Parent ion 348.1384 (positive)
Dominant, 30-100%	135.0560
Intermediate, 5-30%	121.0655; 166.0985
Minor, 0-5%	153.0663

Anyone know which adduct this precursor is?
[M+H]+
Formula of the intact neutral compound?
C17H21N3O3S
What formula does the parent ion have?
C17H22N3O3S+
Fragment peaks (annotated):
166.0985 C8H12N3O+; 135.0560 C7H7N2O+
In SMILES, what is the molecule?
c1c(C(=O)N(C)C(C)c2ccc(S(C)(=O)=O)cc2)nc2n1CCC2
Instrument:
Bruker timsTOF Pro 2
Which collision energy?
40 eV
CCS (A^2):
176.8
